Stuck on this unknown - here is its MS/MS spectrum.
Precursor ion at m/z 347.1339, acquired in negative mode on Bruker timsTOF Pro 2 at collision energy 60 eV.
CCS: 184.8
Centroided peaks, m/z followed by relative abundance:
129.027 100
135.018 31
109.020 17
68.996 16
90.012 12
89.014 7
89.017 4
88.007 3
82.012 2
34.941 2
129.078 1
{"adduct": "[M-H]-", "neutral_mass": "348.1409", "precursor_ion": "C14H18F3N4O3-", "fragments": "135.018 C4H2F3N2-, 129.027 C5H3F2N2-, 109.020 C5H2FN2-, 89.014 C5HN2-, 68.996 CF3-", "formula": "C14H19F3N4O3", "rdbe": "6", "groups": "amide; methoxy; pyrrolidine; pyrazole; trifluoromethyl", "smiles": "CNC(=O)C1(COC)CCCN1C(=O)Cn1ccc(C(F)(F)F)n1"}
